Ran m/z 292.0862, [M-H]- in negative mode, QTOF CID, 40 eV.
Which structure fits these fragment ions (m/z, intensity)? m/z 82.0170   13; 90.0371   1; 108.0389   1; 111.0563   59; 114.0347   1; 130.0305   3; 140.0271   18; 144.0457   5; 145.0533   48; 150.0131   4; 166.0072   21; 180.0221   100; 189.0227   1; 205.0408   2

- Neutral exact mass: 293.0931
- Precursor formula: C14H15ClN3O2-
- Fragment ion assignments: 180.0221 C9H7ClNO-, 166.0072 C8H5ClNO-, 144.0457 C9H6NO-, 140.0271 C7H7ClN-, 111.0563 C5H7N2O-
- The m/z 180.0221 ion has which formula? C9H7ClNO-
- Which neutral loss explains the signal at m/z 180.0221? C5H8N2O
- Assigned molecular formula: C14H16ClN3O2
- rdbe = 8
- Detected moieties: amide, benzene ring, pyrazole, aryl chloride
- Write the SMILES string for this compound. CCn1cc(OCC(=O)Nc2cc(Cl)ccc2C)cn1
